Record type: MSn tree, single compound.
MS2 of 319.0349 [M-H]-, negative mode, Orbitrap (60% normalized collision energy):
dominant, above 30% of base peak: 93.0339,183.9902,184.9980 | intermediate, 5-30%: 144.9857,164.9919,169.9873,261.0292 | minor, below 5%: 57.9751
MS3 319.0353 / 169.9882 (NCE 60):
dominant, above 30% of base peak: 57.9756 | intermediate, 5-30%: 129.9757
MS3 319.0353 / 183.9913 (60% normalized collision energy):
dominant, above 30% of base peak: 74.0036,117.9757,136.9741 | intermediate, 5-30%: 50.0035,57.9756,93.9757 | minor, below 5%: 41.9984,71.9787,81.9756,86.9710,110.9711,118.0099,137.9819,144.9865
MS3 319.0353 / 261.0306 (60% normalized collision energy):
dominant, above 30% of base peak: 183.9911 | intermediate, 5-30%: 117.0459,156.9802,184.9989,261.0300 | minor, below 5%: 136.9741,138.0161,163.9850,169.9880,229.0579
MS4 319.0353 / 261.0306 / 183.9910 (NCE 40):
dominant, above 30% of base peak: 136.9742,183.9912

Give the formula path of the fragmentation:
C15H9F2N2O2S-, minus C8H7NO2 gives C7H2F2NS-
C15H9F2N2O2S-, minus C8H7O2 gives C7H2F2N2S-
C15H9F2N2O2S-, minus C2H2O2 gives C13H7F2N2S-, minus C6H5 gives C7H2F2N2S-
Which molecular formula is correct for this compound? C15H10F2N2O2S. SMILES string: O=C(COc1ccccc1)Nc1nc2c(F)cc(F)cc2s1.
